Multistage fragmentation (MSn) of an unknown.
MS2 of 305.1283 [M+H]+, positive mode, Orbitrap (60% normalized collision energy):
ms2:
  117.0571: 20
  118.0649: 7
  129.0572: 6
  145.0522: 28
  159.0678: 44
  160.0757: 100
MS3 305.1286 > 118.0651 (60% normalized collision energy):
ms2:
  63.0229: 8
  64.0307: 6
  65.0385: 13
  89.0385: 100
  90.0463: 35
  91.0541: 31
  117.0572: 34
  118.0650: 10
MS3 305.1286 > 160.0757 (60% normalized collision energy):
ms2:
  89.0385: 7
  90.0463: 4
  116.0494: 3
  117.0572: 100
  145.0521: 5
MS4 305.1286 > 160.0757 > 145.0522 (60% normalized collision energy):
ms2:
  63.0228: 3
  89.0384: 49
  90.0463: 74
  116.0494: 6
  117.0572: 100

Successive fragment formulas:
C19H17N2O2+ -(C11H9NO2)-> C8H8N+
C19H17N2O2+ -(C9H7NO)-> C10H10NO+ -(CH3)-> C9H7NO+
Q: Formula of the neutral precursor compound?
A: C19H16N2O2
Q: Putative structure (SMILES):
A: COc1ccc2nccc(C(=O)N3Cc4ccccc4C3)c2c1
